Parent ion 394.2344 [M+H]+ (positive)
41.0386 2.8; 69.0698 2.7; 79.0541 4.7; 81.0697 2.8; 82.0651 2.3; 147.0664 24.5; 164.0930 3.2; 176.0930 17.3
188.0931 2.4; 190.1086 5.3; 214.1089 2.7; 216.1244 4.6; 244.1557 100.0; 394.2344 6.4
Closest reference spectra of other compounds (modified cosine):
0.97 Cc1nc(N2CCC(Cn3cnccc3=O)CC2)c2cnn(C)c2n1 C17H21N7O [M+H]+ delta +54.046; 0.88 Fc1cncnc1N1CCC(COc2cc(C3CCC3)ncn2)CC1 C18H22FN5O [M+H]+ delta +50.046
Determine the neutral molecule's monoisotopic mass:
393.2277
Candidate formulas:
C26H29F2N (+0.8 ppm), C21H27N7O (-1.5 ppm), C10H29F2N9O5 (+2.9 ppm), C14H32N7O4P (+4.5 ppm), C20H40ClNS2 (-4.9 ppm); 22 CHNOPSFCl formulas within 5 ppm
What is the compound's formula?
C21H27N7O
Fragmentation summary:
244.1557 C13H18N5+; 190.1086 C9H12N5+; 176.0930 C8H10N5+; 147.0664 C7H7N4+; 79.0541 C6H7+
Structure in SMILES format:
Cc1nc(N2CCC(COc3cc(C4CCC4)ncn3)CC2)c2cnn(C)c2n1
MS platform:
Orbitrap ID-X, MSn scans merged into one pseudo-MS2
CE:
NCE 20/30/40/60 merged
